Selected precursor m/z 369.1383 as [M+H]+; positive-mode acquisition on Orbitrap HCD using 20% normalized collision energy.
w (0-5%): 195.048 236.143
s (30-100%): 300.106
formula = C19H20N4O2S
fragments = 300.106 C17H18NO2S+
groups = aniline nitrogen, sulfonamide, benzene ring
smiles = n1cncn1Cc1ccc(NS(=O)(=O)c2ccc3c(c2)CCCC3)cc1
name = N-{4-[(1H-1,2,4-TRIAZOL-1-YL)METHYL]PHENYL}-5,6,7,8-TETRAHYDRONAPHTHALENE-2-SULFONAMIDE
